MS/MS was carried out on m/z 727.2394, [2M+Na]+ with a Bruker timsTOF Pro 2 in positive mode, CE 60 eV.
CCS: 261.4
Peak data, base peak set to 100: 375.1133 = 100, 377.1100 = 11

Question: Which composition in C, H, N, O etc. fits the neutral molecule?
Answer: C20H20N2O2S
